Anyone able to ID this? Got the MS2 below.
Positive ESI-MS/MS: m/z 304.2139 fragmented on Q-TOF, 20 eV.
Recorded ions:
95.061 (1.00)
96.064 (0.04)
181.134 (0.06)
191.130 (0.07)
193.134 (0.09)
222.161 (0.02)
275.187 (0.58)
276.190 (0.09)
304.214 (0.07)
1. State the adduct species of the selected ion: [M+H]+
2. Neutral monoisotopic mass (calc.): 303.2059
3. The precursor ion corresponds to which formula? C16H26N5O+
4. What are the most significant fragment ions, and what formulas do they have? 275.187 C15H23N4O+, 193.134 C11H17N2O+, 95.061 C5H7N2+
5. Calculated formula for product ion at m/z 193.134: C11H17N2O+
6. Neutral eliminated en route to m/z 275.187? CH3N
7. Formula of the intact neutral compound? C16H25N5O
8. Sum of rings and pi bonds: 7
9. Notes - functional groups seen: secondary amine; pyrazole
10. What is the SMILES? CCn1nccc1C1OCCCC1CNCc1cnn(C)c1
